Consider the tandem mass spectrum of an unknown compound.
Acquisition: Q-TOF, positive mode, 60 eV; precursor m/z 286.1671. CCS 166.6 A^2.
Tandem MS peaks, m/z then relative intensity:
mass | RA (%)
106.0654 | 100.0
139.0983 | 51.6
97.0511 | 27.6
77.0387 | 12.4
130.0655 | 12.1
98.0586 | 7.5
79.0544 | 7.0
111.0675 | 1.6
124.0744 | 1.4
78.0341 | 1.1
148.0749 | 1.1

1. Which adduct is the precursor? [M+H]+
2. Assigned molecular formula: C15H19N5O
3. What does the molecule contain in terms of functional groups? amide; aniline nitrogen; benzene ring
4. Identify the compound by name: N-{2-[({5H,6H,7H,8H-[1,2,4]triazolo[4,3-a]pyridin-3-yl}amino)methyl]phenyl}acetamide
5. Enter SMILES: c12nnc(NCc3ccccc3NC(C)=O)n1CCCC2
